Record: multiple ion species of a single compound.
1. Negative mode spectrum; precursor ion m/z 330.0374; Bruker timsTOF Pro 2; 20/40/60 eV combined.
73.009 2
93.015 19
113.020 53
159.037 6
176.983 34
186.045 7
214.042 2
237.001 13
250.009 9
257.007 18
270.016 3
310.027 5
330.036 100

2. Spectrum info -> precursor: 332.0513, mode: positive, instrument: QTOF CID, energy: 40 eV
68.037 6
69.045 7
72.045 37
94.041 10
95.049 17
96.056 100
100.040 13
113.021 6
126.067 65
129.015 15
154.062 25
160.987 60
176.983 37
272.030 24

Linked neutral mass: 331.0447 from 330.0374 as [M-H]-, 331.0440 from 332.0513 as [M+H]+
formula	C12H11F2N3O4S
fragments	from the [M-H]- precursor, 310.027 C12H9FN3O4S-; 250.009 C10H5FN3O2S-; 176.983 C6H3F2O2S-; 113.020 C6H3F2-
smiles	COC(=O)Cn1cc(NS(=O)(=O)c2ccc(F)cc2F)cn1
name	methyl 2-[4-(2,4-difluorobenzenesulfonamido)-1H-pyrazol-1-yl]acetate
